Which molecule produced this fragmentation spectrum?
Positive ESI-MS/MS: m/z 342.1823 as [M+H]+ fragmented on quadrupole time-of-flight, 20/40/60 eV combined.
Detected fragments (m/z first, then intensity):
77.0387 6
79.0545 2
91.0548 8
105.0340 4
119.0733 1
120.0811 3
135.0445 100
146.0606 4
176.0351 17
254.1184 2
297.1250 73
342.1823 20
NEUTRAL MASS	341.1739
PRECURSOR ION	C19H24N3O3+
FORMULA	C19H23N3O3
GROUPS	tertiary amine; urea; benzene ring
SMILES	c12ccc(CNC(=O)NCc3ccc(CN(C)C)cc3)cc1OCO2
